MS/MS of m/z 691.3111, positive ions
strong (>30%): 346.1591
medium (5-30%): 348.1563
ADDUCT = [2M+H]+
NEUTRAL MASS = 345.1511
FORMULA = C18H23N3O2S
INSTRUMENT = Bruker timsTOF Pro 2
COLLISION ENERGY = 20 eV
CCS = 254.7
